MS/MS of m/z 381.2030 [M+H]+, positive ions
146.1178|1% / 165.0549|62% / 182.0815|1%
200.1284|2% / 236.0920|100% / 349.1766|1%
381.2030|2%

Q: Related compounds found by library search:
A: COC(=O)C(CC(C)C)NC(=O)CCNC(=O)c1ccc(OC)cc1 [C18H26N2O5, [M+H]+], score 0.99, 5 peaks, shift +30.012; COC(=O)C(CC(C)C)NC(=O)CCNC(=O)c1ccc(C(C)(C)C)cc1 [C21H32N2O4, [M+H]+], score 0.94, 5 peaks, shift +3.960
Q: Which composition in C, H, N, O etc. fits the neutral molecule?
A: C19H28N2O6
Q: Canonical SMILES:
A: COC(=O)C(CC(C)C)NC(=O)CCNC(=O)c1ccc(OC)c(OC)c1
Q: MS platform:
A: Orbitrap ID-X
Q: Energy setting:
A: NCE 20
